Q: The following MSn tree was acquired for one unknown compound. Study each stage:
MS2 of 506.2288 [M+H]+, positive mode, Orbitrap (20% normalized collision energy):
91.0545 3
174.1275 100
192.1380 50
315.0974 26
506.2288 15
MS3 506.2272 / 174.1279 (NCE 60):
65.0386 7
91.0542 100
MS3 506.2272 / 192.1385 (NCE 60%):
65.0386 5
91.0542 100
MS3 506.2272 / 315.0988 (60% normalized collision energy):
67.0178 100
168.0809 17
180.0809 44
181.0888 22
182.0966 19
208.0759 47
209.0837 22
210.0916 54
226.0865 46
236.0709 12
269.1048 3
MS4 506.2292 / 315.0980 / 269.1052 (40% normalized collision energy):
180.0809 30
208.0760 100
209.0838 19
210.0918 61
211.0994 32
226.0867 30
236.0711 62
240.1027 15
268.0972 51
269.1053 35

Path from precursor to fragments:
C28H32N3O6+, minus C16H16N2O6 gives C12H16N+
C28H32N3O6+, minus C16H14N2O5 gives C12H18NO+
C28H32N3O6+, minus C12H17NO gives C16H15N2O5+, minus NO2 gives C16H15NO3+
Molecular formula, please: C28H31N3O6
Classification: Piperidines / Benzylpiperidines
Annotated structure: COC(=O)C1=C(C)NC(C)=C(C(=O)OC2CCCN(Cc3ccccc3)C2)C1c1cccc([N+](=O)[O-])c1
Proper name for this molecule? Benidipine
